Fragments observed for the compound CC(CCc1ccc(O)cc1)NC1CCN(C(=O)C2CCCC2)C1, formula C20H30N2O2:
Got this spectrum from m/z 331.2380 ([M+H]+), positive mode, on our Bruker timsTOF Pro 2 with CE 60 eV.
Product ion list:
strong (>30%): 107.049 [C7H7O+]
medium (5-30%): 77.038 [C6H5+] 70.065 [C4H8N+] 69.070 [C5H9+] 87.091 [C4H11N2+]
weak (<5%): 79.054 [C6H7+]
